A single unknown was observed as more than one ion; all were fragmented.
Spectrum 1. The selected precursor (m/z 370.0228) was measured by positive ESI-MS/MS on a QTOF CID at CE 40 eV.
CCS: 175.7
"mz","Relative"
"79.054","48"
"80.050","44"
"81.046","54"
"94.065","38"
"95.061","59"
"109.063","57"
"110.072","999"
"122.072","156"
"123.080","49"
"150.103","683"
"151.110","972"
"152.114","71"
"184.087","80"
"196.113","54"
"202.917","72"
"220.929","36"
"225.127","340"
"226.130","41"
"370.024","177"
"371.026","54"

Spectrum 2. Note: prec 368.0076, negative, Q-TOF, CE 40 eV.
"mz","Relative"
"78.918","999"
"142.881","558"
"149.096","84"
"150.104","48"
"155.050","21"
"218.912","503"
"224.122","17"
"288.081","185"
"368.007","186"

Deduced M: 369.0155 from 370.0228 as [M+H]+, 369.0149 from 368.0076 as [M-H]-.
Neutral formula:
C14H16BrN3O2S
Major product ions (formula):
from the [M+H]+ precursor, 202.917 C6H4BrOS+; 150.103 C8H12N3+; 122.072 C6H8N3+; 110.072 C5H8N3+; 95.061 C5H7N2+
Compound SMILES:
O=S(=O)(Nc1cc(C2CCCC2)[nH]n1)c1ccccc1Br
Chemical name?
2-bromo-N-(5-cyclopentyl-1H-pyrazol-3-yl)benzene-1-sulfonamide
